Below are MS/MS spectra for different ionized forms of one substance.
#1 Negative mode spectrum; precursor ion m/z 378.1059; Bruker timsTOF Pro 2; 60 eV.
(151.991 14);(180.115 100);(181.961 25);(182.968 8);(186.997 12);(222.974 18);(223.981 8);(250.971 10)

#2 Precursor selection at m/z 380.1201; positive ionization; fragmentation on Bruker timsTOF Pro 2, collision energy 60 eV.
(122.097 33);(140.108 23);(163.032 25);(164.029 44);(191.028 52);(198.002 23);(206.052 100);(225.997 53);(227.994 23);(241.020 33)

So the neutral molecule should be 379.1132 from 378.1059 as [M-H]-; 379.1128 from 380.1201 as [M+H]+.
formula	C18H22ClN3O2S
fragments	from the [M-H]- precursor, 250.971 C10H4ClN2O2S-; 222.974 C9H4ClN2OS-; 186.997 C9H3N2OS-
smiles	C1(CCC(=O)Nc2nc(-c3ccc(OC)c(Cl)c3)cs2)CCNCC1
name	N-[4-(3-chloro-4-methoxyphenyl)-1,3-thiazol-2-yl]-3-(piperidin-4-yl)propanamide
